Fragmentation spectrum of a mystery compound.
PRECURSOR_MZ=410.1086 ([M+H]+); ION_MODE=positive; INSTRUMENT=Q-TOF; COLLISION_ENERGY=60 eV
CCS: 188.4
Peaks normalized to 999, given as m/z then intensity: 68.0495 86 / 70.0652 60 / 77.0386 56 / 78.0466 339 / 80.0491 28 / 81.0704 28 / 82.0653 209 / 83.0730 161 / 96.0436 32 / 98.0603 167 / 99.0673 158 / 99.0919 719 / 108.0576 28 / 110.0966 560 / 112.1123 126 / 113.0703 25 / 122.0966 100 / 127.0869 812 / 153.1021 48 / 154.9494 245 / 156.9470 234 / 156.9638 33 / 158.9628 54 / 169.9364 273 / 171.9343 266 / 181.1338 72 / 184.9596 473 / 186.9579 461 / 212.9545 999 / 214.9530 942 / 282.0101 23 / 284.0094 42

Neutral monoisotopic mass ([M+H]+): 410.1086 - 1.0073 = 409.1013 Da
Allowing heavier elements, C18H24BrN3O3 fits at +3.0 ppm (RDBE 8).
Candidate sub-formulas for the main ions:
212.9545 C8H6BrO2+, loss of C10H19N3O
184.9596 C7H6BrO+, loss of C11H19N3O2
127.0869 C6H11N2O+, loss of C12H14BrNO2
110.0966 C7H12N+, loss of C11H13BrN2O3
99.0919 C5H11N2+, loss of C13H14BrNO3
Assign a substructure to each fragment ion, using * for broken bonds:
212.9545 *C(=O)c1cc(OC)ccc1Br
184.9596 *c1cc(OC)ccc1Br
99.0919 *NC1CCN(*)CC1
The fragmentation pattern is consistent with COc1ccc(Br)c(C(=O)NC2CCN(C3CCN(C)C3=O)CC2)c1, formula C18H24BrN3O3.
Similar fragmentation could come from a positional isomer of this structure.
